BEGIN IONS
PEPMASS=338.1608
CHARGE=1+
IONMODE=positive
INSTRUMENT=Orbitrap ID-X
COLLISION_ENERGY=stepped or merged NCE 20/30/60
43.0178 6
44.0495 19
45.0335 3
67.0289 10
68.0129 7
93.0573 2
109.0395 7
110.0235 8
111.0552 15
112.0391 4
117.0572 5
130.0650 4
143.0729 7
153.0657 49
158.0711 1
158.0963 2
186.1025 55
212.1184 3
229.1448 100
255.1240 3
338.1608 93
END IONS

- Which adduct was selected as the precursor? [M+H]+
- What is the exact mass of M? 337.1539
- Give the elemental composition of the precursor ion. C18H20N5O2+
- Annotate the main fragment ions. 229.1448 C13H17N4+, 186.1025 C11H12N3+, 153.0657 C7H9N2O2+, 111.0552 C5H7N2O+, 110.0235 C5H4NO2+, 68.0129 C3H2NO+, 67.0289 C3H3N2+, 44.0495 C2H6N+
- Molecular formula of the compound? C18H19N5O2
- Structure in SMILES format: Cc1oncc1C(=O)NCCn1nc(-c2ccccn2)cc1C1CC1
